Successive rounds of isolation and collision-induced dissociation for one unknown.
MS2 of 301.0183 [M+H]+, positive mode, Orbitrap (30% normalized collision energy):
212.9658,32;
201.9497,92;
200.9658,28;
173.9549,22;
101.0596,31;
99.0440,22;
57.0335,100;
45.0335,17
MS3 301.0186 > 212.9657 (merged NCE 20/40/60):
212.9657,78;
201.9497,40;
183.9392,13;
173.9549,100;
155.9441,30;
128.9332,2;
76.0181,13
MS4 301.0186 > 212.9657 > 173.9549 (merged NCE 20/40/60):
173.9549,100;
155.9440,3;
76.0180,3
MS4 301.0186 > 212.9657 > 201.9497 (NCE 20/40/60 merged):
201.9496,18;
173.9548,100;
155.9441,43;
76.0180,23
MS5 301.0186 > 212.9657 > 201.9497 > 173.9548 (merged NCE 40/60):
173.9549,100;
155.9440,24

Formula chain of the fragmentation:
C11H14BrN2O3+ -(C4H8O2)-> C7H6BrN2O+ -(C2HN)-> C5H5BrNO+
Formula	C11H13BrN2O3
Smiles	O=C(NCC1COCCO1)c1ncccc1Br
